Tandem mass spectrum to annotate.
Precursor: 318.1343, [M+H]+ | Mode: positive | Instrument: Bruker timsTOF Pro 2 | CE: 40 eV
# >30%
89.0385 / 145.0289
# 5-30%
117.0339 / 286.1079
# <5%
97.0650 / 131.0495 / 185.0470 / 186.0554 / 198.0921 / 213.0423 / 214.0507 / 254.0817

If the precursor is [M+H]+, then M = 318.1343 - 1.0073 = 317.1270 Da.
Mass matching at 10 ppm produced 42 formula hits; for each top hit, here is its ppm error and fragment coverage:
C17H19NO5 +2.2 ppm, 97%
C15H16FN5O2 -5.6 ppm, 90%
C16H20N3O2P -7.2 ppm, 89%
C17H20ClN3O -7.8 ppm, 89%
Going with C17H19NO5 here - most fragments fit it, +2.2 ppm off, RDBE 9.
Interpreting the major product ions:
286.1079 C16H16NO4+, loss of methanol (CH4O)
198.0921 C13H12NO+, loss of C4H8O4
145.0289 C9H5O2+, loss of C8H15NO3
117.0339 C8H5O+, loss of C9H15NO4
97.0650 C6H9O+, loss of C11H11NO4
Match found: C17H19NO5 / COCC1CC(OC)CN1C(=O)c1cc2ccccc2c(=O)o1
